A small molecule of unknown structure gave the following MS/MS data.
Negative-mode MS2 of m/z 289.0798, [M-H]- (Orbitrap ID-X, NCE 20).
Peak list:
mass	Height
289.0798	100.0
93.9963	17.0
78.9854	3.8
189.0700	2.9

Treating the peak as [M-H]- leaves a neutral of 289.0798 + 1.0073 = 290.0871 Da.
Candidate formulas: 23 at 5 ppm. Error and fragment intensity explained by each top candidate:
C10H18N4O2S2 -0.1 ppm, 100%
C9H20ClFN2O3S +1.2 ppm, 100%
C8H20FN2O4PS +1.8 ppm, 100%
C7H16F2N4O4S +3.6 ppm, 100%
C7H19FN4O3S2 -4.1 ppm, 100%
Candidate C10H18N4O2S2 preferred (-0.1 ppm, RDBE 4); candidates such as C7H16F2N4O4S achieve the same coverage only with more heteroatom kinds.
Working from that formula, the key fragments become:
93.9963 CH4NO2S-, loss of C9H13N3S
78.9854 CH3O2S-, loss of C9H14N4S
Substructures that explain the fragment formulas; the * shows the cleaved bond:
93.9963 *NS(C)(=O)=O
78.9854 *S(C)(=O)=O
Everything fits C1CCCC(CNS(C)(=O)=O)N1c1nc(C)ns1, a C10H18N4O2S2 molecule.
